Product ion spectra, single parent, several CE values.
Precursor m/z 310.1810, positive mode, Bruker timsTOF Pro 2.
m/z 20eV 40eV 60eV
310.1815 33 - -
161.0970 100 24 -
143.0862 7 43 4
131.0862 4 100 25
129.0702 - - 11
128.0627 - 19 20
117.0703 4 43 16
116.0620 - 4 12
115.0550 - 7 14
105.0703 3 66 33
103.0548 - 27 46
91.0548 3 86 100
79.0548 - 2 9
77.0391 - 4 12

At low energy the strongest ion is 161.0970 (C11H13O+), but at high energy 91.0548 (C7H7+) outgrows it.
Adduct: [M+H]+. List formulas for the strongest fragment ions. 161.0970 C11H13O+; 143.0862 C11H11+; 131.0862 C10H11+; 129.0702 C10H9+; 128.0627 C10H8+; 117.0703 C9H9+; 116.0620 C9H8+; 115.0550 C9H7+. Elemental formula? C20H23NO2. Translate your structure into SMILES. O=C(NCCc1ccccc1)C1(c2ccccc2)CCOCC1.
